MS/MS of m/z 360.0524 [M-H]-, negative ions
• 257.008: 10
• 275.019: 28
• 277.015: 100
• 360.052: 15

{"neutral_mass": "361.0605", "formula": "C15H12ClF4N3O", "precursor_ion": "C15H11ClF4N3O-", "smiles": "Cn1cc(C(F)(F)F)nc1-c1cc(C(=O)NC2CC2)c(Cl)cc1F", "instrument": "Orbitrap ID-X", "collision_energy": "merged NCE 15/20/30/60"}
